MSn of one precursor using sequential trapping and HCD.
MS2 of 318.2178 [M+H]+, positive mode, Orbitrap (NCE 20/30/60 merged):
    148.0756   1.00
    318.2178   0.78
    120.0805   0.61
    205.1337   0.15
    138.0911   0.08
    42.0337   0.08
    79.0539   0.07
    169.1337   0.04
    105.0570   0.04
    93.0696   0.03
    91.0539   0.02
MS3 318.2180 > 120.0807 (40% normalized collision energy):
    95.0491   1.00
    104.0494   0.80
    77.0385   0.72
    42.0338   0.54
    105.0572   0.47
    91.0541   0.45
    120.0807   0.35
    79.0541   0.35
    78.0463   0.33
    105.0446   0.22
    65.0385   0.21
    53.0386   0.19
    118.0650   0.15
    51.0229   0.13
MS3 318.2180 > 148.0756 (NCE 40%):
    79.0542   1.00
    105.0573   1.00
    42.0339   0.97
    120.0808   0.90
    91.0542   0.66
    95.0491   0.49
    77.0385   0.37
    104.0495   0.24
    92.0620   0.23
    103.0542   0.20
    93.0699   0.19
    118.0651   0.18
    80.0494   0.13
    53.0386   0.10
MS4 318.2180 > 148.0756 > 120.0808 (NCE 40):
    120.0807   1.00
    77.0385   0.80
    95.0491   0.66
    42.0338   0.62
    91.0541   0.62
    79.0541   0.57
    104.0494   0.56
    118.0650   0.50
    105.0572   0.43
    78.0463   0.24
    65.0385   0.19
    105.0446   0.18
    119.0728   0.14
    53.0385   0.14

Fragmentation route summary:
C18H28N3O2+ -(C10H18N2O2)-> C8H10N+
C18H28N3O2+ -(C9H18N2O)-> C9H10NO+ -(CO)-> C8H10N+
1. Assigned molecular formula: C18H27N3O2
2. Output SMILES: CN(C)c1cccc(C(=O)N2CCCN(C3CCOC3)CC2)c1
